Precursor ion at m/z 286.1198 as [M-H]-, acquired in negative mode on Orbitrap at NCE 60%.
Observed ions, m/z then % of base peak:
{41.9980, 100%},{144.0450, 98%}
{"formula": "C15H17N3O3", "precursor_ion": "C15H16N3O3-", "fragments": "144.0450 C9H6NO-, 41.9980 CNO-", "groups": "amide, pyridine, furan", "smiles": "CC(C)NC(=O)CNC(=O)c1ccnc(-c2ccco2)c1"}
